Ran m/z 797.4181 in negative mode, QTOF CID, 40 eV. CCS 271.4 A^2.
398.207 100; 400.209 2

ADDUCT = [2M-H]-
FORMULA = C18H25N9O2
FRAGMENTS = 398.207 C18H24N9O2-
